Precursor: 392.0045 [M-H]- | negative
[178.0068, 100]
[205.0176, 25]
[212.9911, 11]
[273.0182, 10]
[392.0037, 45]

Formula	C15H12ClN5O2S2
Smiles	CCSc1nnc(NC(=O)c2nn(-c3cccc(Cl)c3)ccc2=O)s1
Instrument	Bruker timsTOF Pro 2
Collision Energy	20 eV
Ccs	200.6
